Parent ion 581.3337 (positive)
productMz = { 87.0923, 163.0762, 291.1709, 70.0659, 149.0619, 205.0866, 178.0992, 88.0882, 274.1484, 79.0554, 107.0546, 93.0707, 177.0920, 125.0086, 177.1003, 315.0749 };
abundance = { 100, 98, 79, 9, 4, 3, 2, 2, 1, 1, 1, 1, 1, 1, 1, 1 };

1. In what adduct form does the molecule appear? [2M+H]+
2. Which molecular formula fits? C16H22N2O3
3. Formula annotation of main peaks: 291.1709 C16H23N2O3+, 205.0866 C12H13O3+, 163.0762 C10H11O2+, 87.0923 C4H11N2+, 70.0659 C4H8N+
4. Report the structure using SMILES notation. NC1CCN(C(=O)CCc2ccc3c(c2)OCCCO3)C1
5. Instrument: Bruker timsTOF Pro 2
6. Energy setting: 60 eV
7. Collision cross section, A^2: 227.5
